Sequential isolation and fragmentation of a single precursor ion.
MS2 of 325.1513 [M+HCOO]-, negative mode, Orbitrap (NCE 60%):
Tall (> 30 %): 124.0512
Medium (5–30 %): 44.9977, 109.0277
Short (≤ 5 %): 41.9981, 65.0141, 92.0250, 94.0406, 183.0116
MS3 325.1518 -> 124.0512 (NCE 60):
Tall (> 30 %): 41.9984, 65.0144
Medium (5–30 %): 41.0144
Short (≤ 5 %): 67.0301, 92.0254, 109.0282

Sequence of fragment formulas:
C14H21N4O5- -(C9H15NO4)-> C5H6N3O-
formula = C13H20N4O3
smiles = COc1nccc(NC(=O)NC2CCOC(C)(C)C2)n1
name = 1-(2,2-dimethyloxan-4-yl)-3-(2-methoxypyrimidin-4-yl)urea
